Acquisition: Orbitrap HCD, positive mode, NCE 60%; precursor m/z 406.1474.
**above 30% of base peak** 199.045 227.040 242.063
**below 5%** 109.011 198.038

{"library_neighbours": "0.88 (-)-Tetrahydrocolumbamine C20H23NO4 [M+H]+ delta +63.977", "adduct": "[M+H-H2O]+", "neutral_mass": "423.1504", "candidate_formulas": "C15H27FN5O4PS (+0.3 ppm), C24H25NO4S (+0.6 ppm), C17H22F5N5S (-2.2 ppm), C26H27Cl2N (-3.2 ppm); 87 CHNOPSFCl formulas within 5 ppm", "formula": "C24H25NO4S", "smiles": "COc1ccc(C(=O)CC(Sc2ccccc2N)c2ccc(OC)c(OC)c2)cc1"}
